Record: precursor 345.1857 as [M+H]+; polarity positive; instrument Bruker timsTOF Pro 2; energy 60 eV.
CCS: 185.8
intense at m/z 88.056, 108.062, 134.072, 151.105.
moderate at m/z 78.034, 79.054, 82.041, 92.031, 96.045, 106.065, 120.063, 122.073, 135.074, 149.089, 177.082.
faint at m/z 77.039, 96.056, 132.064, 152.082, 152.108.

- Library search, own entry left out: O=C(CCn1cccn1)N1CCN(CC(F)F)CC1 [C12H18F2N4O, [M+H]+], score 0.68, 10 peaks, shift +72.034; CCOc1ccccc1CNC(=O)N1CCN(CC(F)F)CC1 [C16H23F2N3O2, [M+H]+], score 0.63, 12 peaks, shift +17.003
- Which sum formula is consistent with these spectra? C14H22F2N6O2
- Report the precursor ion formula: C14H23F2N6O2+
- SMILES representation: O=C(NCc1nnc(C2CCCO2)[nH]1)N1CCN(CC(F)F)CC1
